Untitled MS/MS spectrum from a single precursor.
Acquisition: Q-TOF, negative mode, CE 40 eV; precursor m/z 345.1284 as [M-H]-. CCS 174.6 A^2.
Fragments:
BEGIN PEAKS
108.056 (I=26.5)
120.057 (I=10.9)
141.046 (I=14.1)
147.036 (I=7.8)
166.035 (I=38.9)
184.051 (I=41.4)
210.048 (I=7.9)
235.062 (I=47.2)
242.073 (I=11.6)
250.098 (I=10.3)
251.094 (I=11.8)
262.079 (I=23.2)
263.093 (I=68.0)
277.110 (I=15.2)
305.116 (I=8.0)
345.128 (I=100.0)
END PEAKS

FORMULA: C16H16F2N6O
SMILES: C1(c2nncn2C)CCCN1C(=O)c1cccc2[nH]c(C(F)F)nc12
